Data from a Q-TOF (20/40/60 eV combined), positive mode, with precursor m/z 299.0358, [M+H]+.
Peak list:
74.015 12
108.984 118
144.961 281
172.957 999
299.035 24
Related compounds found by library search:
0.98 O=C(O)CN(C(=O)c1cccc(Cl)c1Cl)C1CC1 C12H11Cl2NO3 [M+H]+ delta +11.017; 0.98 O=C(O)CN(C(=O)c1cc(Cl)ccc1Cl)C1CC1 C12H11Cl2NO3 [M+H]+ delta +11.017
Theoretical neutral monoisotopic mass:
298.0276
Formula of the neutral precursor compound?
C13H12Cl2N2O2
Major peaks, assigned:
172.957 C7H3Cl2O+, 144.961 C6H3Cl2+, 108.984 C6H2Cl+
Best-matching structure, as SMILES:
Cc1cc(CN(C)C(=O)c2ccc(Cl)cc2Cl)no1
Chemical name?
2,4-dichloro-N-methyl-N-[(5-methyl-1,2-oxazol-3-yl)methyl]benzamide
